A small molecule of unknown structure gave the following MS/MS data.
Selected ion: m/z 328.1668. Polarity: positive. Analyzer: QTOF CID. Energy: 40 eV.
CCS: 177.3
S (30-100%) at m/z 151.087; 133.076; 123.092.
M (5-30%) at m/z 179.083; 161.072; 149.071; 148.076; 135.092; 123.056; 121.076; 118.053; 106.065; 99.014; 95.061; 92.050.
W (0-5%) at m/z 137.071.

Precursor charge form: [M+H]+. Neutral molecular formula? C18H21N3O3. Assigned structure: COc1ccc2c(c1)CCN2C(=O)c1cn(C)nc1C1CCOC1. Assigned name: 5-methoxy-1-[1-methyl-3-(oxolan-3-yl)-1H-pyrazole-4-carbonyl]-2,3-dihydro-1H-indole.
